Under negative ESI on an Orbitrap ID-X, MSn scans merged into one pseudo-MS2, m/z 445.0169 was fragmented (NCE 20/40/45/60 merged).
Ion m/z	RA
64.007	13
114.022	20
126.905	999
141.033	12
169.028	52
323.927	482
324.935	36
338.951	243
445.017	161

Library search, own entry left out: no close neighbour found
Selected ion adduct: [M-H]-
Neutral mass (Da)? 446.0240
Proposed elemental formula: C18H15IN4O2
PRECURSOR_FORMULA: C18H14IN4O2-
Which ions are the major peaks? 338.951 C11H6IN3O2-; 323.927 C10H3IN3O2-; 126.905 I-
Q: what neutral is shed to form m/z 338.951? C7H8N
Key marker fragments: 126.905 = iodide
Functional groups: methoxy, benzene ring, pyridine, imidazole
Report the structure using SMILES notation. c1cccnc1C(C)n1c(=O)[nH]c2cnc3cc(I)c(OC)cc3c21
Exam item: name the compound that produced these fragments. (R)-7-iodo-8-methoxy-1-(1-(pyridin-2-yl)ethyl)-1H-imidazo[4,5-c]quinolin-2(3H)-one
